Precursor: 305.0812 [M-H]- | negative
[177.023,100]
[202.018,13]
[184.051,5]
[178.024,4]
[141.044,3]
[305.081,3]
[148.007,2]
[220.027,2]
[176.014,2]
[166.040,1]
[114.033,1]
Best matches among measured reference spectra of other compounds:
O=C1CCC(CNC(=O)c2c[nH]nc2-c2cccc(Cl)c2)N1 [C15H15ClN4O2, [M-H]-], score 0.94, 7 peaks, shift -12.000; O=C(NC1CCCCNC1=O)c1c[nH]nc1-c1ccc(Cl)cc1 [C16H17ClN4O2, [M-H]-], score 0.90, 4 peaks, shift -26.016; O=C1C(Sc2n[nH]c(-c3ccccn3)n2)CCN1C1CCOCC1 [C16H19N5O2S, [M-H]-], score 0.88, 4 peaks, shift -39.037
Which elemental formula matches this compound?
C14H15ClN4O2
Translate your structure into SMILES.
NC(=O)CCCNC(=O)c1c[nH]nc1-c1cccc(Cl)c1
MS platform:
Bruker timsTOF Pro 2
CE:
40 eV
Collision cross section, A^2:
172.2
